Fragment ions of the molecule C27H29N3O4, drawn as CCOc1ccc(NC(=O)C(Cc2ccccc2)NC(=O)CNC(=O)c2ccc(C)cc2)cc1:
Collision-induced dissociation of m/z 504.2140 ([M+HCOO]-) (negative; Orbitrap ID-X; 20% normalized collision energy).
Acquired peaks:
strong (>30%): 458.2067
medium (5-30%): 191.0811 266.1167 283.1439
weak (<5%): 458.1335
